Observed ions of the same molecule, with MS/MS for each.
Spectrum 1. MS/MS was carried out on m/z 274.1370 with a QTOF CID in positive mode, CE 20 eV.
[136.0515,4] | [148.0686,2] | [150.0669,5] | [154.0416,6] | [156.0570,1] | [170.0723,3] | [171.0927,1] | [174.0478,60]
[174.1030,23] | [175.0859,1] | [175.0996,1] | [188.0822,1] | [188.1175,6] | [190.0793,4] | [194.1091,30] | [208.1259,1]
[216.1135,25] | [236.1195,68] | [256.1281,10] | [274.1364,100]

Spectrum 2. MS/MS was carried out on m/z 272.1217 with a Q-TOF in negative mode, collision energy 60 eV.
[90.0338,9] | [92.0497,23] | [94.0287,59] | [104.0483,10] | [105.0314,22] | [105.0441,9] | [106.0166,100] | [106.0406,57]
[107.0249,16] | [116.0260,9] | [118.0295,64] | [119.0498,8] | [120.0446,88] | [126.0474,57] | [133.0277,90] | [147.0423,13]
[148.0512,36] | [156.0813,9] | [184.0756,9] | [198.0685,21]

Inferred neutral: 273.1297 from 274.1370 as [M+H]+, 273.1290 from 272.1217 as [M-H]-
{"formula": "C12H17F2N3O2", "fragments": "from the [M+H]+ precursor, 236.1195 C12H15FN3O+; 216.1135 C12H14N3O+; 194.1091 C10H13FN3+; 174.1030 C10H12N3+; 174.0478 C6H6F2N3O+", "smiles": "Cc1[nH]nc(C(F)F)c1NC(=O)CC1(O)CCCC1"}
